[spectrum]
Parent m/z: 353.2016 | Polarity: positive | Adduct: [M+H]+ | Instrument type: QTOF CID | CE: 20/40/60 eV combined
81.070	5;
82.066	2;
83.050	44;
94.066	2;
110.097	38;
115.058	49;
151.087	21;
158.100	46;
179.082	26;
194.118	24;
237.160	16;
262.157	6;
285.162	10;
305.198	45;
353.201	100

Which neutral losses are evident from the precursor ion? CH4S (methanethiol) to 305.198. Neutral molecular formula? C17H28N4O2S. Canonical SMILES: CSC1(CNC(=O)C2OCCC2Cn2cccn2)CCN(C)CC1.
